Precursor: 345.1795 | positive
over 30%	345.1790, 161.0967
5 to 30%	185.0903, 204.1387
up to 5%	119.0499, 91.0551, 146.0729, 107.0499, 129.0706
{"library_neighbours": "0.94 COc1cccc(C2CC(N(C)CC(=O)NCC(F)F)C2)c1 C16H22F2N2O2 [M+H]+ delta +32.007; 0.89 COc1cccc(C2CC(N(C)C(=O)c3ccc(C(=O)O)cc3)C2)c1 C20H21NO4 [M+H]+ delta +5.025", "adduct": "[M+H]+", "candidate_formulas": "C13H25N6O3P (-1.0 ppm), C17H23F3N2O2 (+3.1 ppm), C14H27F3N2O2S (-6.7 ppm); 49 CHNOPSFCl formulas within 10 ppm", "formula": "C17H23F3N2O2", "rdbe": "6", "groups": "amide; methoxy; tertiary amine; benzene ring; trifluoromethyl", "smiles": "CN(CC(=O)N(C)CC(F)(F)F)C1CC(c2cccc(OC)c2)C1", "instrument": "Bruker timsTOF Pro 2", "collision_energy": "20 eV", "ccs": "185.3"}
